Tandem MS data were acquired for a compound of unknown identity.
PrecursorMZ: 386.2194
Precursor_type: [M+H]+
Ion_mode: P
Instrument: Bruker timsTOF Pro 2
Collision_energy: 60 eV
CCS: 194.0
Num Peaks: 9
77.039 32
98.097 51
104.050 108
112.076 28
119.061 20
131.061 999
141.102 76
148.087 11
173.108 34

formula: C20H27N5O3
smiles: CCC1(CC)NC(=O)N(CC(=O)NCc2nc3ccccc3n2C(C)C)C1=O
